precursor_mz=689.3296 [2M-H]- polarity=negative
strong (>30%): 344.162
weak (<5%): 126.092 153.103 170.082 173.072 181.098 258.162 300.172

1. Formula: C18H23N3O4
2. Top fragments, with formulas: 344.162 C18H22N3O4-
3. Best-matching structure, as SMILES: C1CCN(CC(=O)O)C(=O)C(N2CCN(c3ccccc3)C(=O)C2)C1
4. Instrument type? Bruker timsTOF Pro 2
5. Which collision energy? 20/40/60 eV combined
6. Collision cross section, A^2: 255.5
